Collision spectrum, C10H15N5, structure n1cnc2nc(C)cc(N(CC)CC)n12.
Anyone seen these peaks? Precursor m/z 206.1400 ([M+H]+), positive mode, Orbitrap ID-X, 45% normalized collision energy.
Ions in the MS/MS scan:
strong (>30%): 178.1087 [C8H12N5+] 150.0772 [C6H8N5+] 206.1401 [C10H16N5+]
medium (5-30%): 108.0554 109.0506 137.0821 162.0773 [C7H8N5+] 136.0868 67.0289
weak (<5%): 94.0649 190.1087 [C9H12N5+] 66.0337
